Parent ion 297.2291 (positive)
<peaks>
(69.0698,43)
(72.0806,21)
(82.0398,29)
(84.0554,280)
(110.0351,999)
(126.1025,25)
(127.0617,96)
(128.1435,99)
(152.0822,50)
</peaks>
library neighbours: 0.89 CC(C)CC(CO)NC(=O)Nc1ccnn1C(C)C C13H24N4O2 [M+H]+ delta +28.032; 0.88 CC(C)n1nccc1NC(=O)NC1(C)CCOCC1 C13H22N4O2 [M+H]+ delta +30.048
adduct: [M+H]+
candidate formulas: C8H28N10S (-0.3 ppm), C12H29FN4O3 (-1.8 ppm), C15H28N4O2 (+2.0 ppm), C10H29ClN8 (+4.9 ppm), C8H25FN10O (+7.2 ppm)
formula: C15H28N4O2
fragments: 128.1435 C8H18N+, 110.0351 C4H4N3O+, 84.0554 C3H6N3+
rdbe: 4
groups: alcohol; urea; pyrazole
smiles: CCCC(O)(CCC)CNC(=O)Nc1ccnn1C(C)C
instrument: Bruker timsTOF Pro 2
collision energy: 40 eV
ccs: 177.4
